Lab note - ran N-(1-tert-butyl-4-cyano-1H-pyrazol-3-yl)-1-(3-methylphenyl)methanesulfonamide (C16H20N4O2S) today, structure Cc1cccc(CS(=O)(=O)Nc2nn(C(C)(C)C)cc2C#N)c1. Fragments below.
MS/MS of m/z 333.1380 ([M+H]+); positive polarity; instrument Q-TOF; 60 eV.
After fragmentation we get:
mz,intensity
77.0389,26
79.0544,25
94.0404,6
103.0549,19
105.0706,100
121.0513,15
CCS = 172.7
